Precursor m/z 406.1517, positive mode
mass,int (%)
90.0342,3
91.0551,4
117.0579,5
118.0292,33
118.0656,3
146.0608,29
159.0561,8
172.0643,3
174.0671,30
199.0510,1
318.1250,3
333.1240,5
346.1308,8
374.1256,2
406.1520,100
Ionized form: [M+H]+. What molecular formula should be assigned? C21H19N5O4. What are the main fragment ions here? 346.1308 C19H16N5O2+; 174.0671 C9H8N3O+; 159.0561 C9H7N2O+; 146.0608 C9H8NO+; 117.0579 C8H7N+. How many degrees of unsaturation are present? 15. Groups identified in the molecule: ester, amide, methoxy, benzene ring, pyridine. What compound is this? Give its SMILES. CCn1nnc2cc(C(=O)Nc3ccc(OCC(=O)OC)c4ncccc34)ccc21. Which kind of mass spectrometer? Bruker timsTOF Pro 2. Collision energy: 20/40/60 eV combined. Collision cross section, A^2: 204.7.
